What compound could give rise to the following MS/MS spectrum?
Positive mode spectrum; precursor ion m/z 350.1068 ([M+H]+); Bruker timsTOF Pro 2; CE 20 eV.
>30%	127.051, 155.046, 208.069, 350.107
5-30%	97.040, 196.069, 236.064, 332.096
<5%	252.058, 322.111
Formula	C15H13F2N5O3
Smiles	n1c(C)noc1COCC(=O)Nc1cc(-c2cccc(F)c2F)n[nH]1
